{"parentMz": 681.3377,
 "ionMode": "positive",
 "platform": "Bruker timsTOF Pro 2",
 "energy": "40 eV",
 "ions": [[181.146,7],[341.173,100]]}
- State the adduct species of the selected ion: [2M+H]+
- What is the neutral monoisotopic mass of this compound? 340.1648
- Molecular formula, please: C17H20N6O2
- Major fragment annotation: 341.173 C17H21N6O2+, 181.146 C9H17N4+
- Enter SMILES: n1ncn(CC)c1C1CCN(C(=O)c2cc(-c3ccco3)[nH]n2)CC1
- What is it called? 4-(4-ethyl-4H-1,2,4-triazol-3-yl)-1-[5-(furan-2-yl)-1H-pyrazole-3-carbonyl]piperidine
